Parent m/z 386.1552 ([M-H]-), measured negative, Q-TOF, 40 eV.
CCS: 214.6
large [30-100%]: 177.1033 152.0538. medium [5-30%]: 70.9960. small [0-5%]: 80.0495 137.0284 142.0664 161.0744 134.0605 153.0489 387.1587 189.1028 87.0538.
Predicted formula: C20H25N3O3S. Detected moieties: carboxylic acid, amide, tertiary amine, benzene ring, piperidine, thiazole. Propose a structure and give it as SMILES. Cc1csc(C2CCCN(C(C)C(=O)NCc3ccc(C(=O)O)cc3)C2)n1.
